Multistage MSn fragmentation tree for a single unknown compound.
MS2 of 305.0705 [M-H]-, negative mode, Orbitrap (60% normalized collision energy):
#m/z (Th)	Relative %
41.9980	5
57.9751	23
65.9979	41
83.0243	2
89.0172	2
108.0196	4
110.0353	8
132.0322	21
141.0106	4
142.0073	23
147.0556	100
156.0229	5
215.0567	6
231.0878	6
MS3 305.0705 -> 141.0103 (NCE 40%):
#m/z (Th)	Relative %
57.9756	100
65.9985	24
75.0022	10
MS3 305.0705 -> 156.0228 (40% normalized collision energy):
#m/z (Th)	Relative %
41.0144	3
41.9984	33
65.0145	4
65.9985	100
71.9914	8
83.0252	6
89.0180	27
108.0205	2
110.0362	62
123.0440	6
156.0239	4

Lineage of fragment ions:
C13H13N4O3S- -(C8H7NO2)-> C5H6N3OS-
Formula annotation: C13H14N4O3S
Resolved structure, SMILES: COc1cccc(NC(=O)CSc2nc(=O)cc(N)[nH]2)c1
